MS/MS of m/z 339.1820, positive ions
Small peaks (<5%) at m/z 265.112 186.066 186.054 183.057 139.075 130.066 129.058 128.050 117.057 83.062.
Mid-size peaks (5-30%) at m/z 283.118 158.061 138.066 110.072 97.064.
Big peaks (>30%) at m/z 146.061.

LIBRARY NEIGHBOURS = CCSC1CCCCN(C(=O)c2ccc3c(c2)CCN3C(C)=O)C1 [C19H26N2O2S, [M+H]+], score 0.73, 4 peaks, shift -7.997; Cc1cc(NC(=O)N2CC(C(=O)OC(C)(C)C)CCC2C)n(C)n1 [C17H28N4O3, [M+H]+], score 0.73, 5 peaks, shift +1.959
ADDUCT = [M+H]+
FORMULA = C19H22N4O2
NEUTRAL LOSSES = C4H8 (butene) to 283.118
GROUPS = amide, benzene ring, pyridine, pyrazole
SMILES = Cc1cc(NC(=O)COc2ccc3ncccc3c2)n(C(C)(C)C)n1
NAME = N-(1-tert-butyl-3-methyl-1H-pyrazol-5-yl)-2-(quinolin-6-yloxy)acetamide
INSTRUMENT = Bruker timsTOF Pro 2
COLLISION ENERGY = 40 eV
CCS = 192.2
